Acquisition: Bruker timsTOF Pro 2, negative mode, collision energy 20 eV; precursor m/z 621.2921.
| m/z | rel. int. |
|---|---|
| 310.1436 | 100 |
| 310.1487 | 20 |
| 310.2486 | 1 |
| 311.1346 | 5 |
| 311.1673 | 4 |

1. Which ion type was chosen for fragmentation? [2M-H]-
2. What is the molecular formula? C15H17N7O
3. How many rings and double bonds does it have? 11
